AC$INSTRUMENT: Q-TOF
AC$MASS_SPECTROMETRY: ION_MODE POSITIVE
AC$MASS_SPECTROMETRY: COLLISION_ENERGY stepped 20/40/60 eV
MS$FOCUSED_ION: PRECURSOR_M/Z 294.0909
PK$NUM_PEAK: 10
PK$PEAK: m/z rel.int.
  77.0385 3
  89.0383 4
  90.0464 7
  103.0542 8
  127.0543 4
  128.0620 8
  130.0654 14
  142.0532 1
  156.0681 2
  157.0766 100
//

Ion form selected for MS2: [M+H]+
What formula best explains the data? C13H15N3O3S
For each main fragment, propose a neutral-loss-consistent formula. 157.0766 C10H9N2+; 90.0464 C7H6+; 89.0383 C7H5+; 77.0385 C6H5+
Diagnostic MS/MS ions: 77.0385 = phenyl
What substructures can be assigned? amide; sulfone; benzene ring; pyrazole
Top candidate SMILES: CC(C(N)=O)S(=O)(=O)Cc1ccc(-n2cccn2)cc1
